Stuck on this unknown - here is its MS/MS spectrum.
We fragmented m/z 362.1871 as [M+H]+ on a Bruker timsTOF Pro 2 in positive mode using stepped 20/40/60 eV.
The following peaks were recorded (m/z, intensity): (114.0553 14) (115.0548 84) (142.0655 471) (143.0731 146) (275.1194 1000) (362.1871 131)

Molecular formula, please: C22H23N3O2
Assigned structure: Cc1cc(C(=O)N2CCOCC2)ccc1NCc1cnc2ccccc2c1
